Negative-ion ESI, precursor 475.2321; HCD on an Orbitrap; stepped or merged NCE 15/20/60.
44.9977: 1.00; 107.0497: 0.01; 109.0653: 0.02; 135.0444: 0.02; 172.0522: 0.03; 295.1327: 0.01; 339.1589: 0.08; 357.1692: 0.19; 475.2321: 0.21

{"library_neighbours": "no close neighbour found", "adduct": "[M+HCOO]-", "neutral_mass": "430.2355", "formula": "C25H34O6", "groups": "ketone, alcohol, steroid-type tetracycle", "smiles": "CCCC1OC2CC3C4CCC5=CC(=O)C=CC5(C)C4C(O)CC3(C)C2(C(=O)CO)O1", "name": "budesonide"}
